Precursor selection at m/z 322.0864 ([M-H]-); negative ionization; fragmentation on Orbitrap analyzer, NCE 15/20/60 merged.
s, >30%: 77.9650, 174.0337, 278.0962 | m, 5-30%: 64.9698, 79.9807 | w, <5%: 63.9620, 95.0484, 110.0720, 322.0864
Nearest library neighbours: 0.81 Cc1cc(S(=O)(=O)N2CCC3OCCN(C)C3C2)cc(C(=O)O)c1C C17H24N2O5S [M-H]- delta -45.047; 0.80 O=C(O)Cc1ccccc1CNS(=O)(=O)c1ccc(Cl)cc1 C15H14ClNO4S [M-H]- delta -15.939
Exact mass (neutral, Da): 323.0940
Candidate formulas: C14H17N3O4S (-0.9 ppm), C11H21ClF3NO2S (+1.0 ppm), C14H23ClFNS2 (-2.4 ppm); 33 CHNOPSFCl formulas within 5 ppm
Neutral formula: C14H17N3O4S
What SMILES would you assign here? Cc1cnn(C)c1S(=O)(=O)NCc1ccccc1CC(=O)O
